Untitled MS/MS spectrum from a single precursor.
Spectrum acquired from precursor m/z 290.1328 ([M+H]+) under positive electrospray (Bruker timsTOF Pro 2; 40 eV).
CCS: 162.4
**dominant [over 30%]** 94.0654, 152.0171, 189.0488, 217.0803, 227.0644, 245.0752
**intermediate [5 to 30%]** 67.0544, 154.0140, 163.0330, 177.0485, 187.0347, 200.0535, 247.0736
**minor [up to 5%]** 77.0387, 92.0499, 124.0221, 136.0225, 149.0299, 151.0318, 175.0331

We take [M+H]+, so the intact neutral weighs 290.1328 - 1.0073 = 289.1255 Da.
Filtering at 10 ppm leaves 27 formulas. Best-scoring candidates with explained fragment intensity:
C12H20FN3O2S -1.7 ppm, 67%
C15H19N3OS +2.2 ppm, 95%
C13H24NO2PS -3.5 ppm, 67%
C13H21FNO3P +4.2 ppm, 68%
C8H16FN9S +7.5 ppm, 72%
Result: C15H19N3OS explains the most MS/MS signal at +2.2 ppm, RDBE 8.
Identify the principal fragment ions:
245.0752 C13H13N2OS+, loss of dimethylamine or ethylamine (C2H7N)
227.0644 C13H11N2S+, loss of C2H9NO
217.0803 C12H13N2S+, loss of C3H7NO
189.0488 C10H9N2S+, loss of C5H11NO
163.0330 C8H7N2S+, loss of C7H13NO
94.0654 C6H8N+, loss of C9H12N2OS
67.0544 C5H7+, loss of C10H13N3OS
Annotation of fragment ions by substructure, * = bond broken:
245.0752 *C(=O)C1CCCN(c2nc3ccccc3s2)C1
217.0803 *C1CCCN(c2nc3ccccc3s2)C1
The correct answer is 1-(1,3-benzothiazol-2-yl)-N,N-dimethylpiperidine-3-carboxamide, C15H19N3OS, SMILES CN(C)C(=O)C1CCCN(c2nc3ccccc3s2)C1.
